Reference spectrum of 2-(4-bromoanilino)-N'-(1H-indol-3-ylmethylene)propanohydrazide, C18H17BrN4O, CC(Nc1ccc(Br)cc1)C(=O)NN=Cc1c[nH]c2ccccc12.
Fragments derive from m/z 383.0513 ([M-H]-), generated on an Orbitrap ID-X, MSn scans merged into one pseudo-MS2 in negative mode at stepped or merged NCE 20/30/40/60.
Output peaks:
{"peak_list": [[41.9980, 5, "CNO-"], [64.0064, 3], [65.0142, 15, "C3HN2-"], [78.9184, 9, "Br-"], [116.0501, 34, "C8H6N-"], [141.0451, 100, "C9H5N2-"], [143.0607, 97, "C9H7N2-"], [158.0715, 20, "C9H8N3-"], [240.9964, 3, "C9H10BrN2O-"], [297.0017, 3], [383.0493, 24, "C18H16BrN4O-"]]}
